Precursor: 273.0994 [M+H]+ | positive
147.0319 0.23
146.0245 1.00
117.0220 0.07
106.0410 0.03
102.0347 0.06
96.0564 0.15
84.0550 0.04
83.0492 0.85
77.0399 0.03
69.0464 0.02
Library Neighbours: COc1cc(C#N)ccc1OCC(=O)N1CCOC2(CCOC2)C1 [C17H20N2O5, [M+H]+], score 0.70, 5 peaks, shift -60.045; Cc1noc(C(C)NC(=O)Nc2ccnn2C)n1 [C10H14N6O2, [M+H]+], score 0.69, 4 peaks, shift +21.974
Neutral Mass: 272.0909
Formula: C13H12N4O3
Diagnostic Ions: 77.0399 = phenyl
Rdbe: 10
Smiles: COc1cc(C#N)ccc1OCC(=O)Nc1cc[nH]n1
Instrument: Bruker timsTOF Pro 2
Collision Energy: 60 eV
